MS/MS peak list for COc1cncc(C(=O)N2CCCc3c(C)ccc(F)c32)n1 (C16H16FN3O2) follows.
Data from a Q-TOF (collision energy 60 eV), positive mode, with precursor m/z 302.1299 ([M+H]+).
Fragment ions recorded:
strong (>30%): 164.0874 [C10H11FN+] 109.0404
medium (5-30%): 185.1078 149.0637 [C9H8FN+] 148.0560 [C9H7FN+] 82.0293 81.0454 79.0297
